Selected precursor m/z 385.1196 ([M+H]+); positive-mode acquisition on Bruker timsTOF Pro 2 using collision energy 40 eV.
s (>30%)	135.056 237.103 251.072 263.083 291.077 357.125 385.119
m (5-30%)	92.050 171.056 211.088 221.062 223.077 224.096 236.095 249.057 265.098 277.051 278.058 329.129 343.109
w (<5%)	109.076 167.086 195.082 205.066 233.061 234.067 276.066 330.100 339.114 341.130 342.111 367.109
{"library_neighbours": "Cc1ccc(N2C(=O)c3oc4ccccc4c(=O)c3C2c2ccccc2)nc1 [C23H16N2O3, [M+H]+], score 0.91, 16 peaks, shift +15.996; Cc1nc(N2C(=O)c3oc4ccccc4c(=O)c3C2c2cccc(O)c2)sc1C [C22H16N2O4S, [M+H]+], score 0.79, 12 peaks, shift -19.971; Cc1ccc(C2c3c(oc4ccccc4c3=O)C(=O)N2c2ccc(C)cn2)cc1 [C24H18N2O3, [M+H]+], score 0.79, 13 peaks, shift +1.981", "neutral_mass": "384.1110", "formula": "C23H16N2O4", "fragments": "357.125 C22H17N2O3+, 291.077 C17H11N2O3+, 263.083 C16H11N2O2+, 251.072 C16H11O3+, 135.056 C7H7N2O+", "groups": "lactam; phenol; benzene ring; pyridine", "name": "1-(3-hydroxyphenyl)-2-(5-methylpyridin-2-yl)-1H,2H,3H,9H-chromeno[2,3-c]pyrrole-3,9-dione", "smiles": "Cc1ccc(N2C(=O)c3oc4ccccc4c(=O)c3C2c2cccc(O)c2)nc1"}
